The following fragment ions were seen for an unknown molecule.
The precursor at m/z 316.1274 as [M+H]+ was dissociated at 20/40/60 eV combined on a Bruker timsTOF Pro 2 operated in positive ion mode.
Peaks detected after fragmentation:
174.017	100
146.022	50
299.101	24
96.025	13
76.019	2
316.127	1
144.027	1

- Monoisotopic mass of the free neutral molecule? 315.1195
- Provide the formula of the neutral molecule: C14H16F3N3O2
- Structural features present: amide, pyridine, trifluoromethyl
- Predicted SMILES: NC(=O)C1CCCC(NC(=O)c2cccnc2C(F)(F)F)C1
